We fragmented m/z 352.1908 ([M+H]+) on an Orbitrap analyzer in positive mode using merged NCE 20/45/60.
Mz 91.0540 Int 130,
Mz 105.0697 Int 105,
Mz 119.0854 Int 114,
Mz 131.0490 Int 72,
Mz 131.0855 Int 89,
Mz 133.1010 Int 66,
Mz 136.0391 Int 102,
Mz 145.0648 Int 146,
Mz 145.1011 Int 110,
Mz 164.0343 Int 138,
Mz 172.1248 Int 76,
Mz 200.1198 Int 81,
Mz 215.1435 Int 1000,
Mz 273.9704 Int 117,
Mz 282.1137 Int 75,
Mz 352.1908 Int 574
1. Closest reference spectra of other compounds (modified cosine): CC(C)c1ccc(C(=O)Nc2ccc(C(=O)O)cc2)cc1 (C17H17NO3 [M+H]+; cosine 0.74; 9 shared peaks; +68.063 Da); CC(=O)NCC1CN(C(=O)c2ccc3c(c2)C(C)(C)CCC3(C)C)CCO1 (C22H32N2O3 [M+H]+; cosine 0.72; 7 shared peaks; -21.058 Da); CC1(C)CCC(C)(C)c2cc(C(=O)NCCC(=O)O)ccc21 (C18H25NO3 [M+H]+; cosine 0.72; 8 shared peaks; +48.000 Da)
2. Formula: C22H25NO3
3. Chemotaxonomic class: Anilides
4. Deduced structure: CC1(C)CCC(C)(C)c2cc(C(=O)Nc3ccc(C(=O)O)cc3)ccc21
